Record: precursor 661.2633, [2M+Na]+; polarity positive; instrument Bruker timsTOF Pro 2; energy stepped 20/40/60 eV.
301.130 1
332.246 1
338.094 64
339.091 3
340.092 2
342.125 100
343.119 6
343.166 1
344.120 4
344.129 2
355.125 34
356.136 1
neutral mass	319.1354
formula	C16H21N3O2S
